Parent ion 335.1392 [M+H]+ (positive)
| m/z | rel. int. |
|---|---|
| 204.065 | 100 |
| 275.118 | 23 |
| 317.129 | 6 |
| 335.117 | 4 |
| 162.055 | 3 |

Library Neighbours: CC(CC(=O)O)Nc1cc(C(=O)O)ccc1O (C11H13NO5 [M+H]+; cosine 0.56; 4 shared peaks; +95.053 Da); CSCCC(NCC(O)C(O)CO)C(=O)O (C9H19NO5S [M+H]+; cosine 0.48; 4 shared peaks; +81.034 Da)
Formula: C20H18N2O3
Fragments: 317.129 C20H17N2O2+, 275.118 C18H15N2O+, 204.065 C11H10NO3+
Groups: carboxylic acid, lactam, benzene ring, indole
Smiles: Cc1[nH]c2ccccc2c1C1c2ccccc2C(=O)N1CCC(=O)O
Instrument: Orbitrap ID-X
Collision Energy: 20% (normalized)
